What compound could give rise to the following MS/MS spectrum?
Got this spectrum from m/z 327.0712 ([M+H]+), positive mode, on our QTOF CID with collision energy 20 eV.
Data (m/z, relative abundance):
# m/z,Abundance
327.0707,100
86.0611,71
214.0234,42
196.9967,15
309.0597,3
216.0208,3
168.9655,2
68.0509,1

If [M+H]+ is correct, the neutral compound is 327.0712 - 1.0073 = 326.0639 Da.
Allowing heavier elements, C14H19BrN2O2 fits at +2.9 ppm (RDBE 6).
Peak-by-peak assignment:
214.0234 C9H13BrN+, loss of C5H7NO2
196.9967 C9H10Br+, loss of C5H10N2O2
86.0611 C4H8NO+, loss of C10H12BrNO
We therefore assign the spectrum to CC(Cc1ccc(Br)cc1)NC(=O)C1CC(O)CN1, a compound of formula C14H19BrN2O2.
